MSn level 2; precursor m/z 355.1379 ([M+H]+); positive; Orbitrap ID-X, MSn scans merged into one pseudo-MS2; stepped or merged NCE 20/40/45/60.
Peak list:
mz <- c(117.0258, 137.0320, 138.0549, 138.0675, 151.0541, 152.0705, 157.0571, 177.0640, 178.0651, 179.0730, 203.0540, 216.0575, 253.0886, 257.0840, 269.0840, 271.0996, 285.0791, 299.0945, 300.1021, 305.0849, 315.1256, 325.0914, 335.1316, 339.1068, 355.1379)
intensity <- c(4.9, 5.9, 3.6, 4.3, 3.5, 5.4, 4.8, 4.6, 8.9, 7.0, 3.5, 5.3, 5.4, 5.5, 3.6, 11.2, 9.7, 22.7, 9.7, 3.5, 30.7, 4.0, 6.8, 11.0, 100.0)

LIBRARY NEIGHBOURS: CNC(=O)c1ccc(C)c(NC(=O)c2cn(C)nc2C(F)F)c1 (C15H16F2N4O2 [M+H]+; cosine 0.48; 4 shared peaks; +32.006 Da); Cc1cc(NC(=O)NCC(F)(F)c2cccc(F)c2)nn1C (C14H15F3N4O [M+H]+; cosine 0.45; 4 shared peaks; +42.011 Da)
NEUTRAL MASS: 354.1304
FORMULA: C16H17F3N4O2
PRECURSOR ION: C16H18F3N4O2+
FRAGMENTS: 339.1068 C15H14F3N4O2+; 335.1316 C16H17F2N4O2+; 315.1256 C16H16FN4O2+; 300.1021 C15H13FN4O2+; 299.0945 C15H12FN4O2+; 285.0791 C14H10FN4O2+; 179.0730 C8H8FN4+; 152.0705 C8H10NO2+
SMILES: COc1ccc(Nc2ncc(C(F)(F)F)c(NC3CC3)n2)cc1OC
